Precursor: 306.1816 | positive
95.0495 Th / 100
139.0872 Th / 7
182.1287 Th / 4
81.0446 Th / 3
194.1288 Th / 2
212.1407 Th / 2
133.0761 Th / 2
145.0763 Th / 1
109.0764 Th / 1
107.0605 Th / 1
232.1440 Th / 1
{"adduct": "[M+H]+", "formula": "C16H23N3O3", "fragments": "182.1287 C9H16N3O+; 139.0872 C7H11N2O+; 95.0495 C6H7O+; 81.0446 C4H5N2+", "smiles": "COCCn1cc(C2OCCC2NCc2ccoc2C)cn1", "instrument": "Bruker timsTOF Pro 2", "collision_energy": "40 eV", "ccs": "170.8"}
